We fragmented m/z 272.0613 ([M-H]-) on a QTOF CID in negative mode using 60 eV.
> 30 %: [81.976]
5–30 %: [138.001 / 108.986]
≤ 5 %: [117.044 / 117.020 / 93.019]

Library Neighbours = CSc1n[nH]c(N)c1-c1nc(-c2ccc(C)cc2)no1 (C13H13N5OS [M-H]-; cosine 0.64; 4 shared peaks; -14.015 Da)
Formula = C12H11N5OS
Precursor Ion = C12H10N5OS-
Fragments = 108.986 C4HN2S-
Groups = thioether; benzene ring; pyrazole
Name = 3-(methylsulfanyl)-4-(3-phenyl-1,2,4-oxadiazol-5-yl)-1H-pyrazol-5-amine
Smiles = CSc1n[nH]c(N)c1-c1nc(-c2ccccc2)no1
